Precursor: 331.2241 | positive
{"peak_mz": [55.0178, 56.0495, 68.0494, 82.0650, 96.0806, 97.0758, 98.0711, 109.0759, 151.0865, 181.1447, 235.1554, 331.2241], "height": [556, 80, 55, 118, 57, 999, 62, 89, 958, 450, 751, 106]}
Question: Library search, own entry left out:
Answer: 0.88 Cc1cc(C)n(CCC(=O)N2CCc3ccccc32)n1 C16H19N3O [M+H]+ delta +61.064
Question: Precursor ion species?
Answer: [M+H]+
Question: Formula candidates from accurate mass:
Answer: C17H26N6O (0.0 ppm), C19H29F3O (-0.7 ppm), C16H30N2O5 (+4.1 ppm); 10 CHNOPSFCl formulas within 5 ppm
Question: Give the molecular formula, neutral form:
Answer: C17H26N6O
Question: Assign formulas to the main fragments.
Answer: 235.1554 C12H19N4O+; 181.1447 C9H17N4+; 151.0865 C8H11N2O+; 97.0758 C5H9N2+; 55.0178 C3H3O+
Question: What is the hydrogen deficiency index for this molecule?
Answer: 8
Question: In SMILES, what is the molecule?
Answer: CCn1cnnc1C1CCN(C(=O)CCn2nc(C)cc2C)CC1
Question: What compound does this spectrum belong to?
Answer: 3-(3,5-DIMETHYL-1H-PYRAZOL-1-YL)-1-[4-(4-ETHYL-4H-1,2,4-TRIAZOL-3-YL)PIPERIDIN-1-YL]PROPAN-1-ONE
Question: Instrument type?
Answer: Orbitrap ID-X, MSn scans merged into one pseudo-MS2
Question: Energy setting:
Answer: NCE 20/30/40/60 merged
